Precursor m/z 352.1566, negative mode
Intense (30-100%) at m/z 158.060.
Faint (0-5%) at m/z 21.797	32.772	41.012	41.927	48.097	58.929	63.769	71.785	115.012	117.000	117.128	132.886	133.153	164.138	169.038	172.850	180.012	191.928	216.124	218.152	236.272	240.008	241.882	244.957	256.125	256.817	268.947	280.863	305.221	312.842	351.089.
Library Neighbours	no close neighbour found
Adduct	[M-H]-
Formula	C21H23NO4
Fragments	158.060 C10H8NO-
Smiles	COCc1ccccc1C(=O)N1CCC(C(=O)O)(c2ccccc2)CC1
Instrument	Bruker timsTOF Pro 2
Collision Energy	60 eV
Ccs	212.2
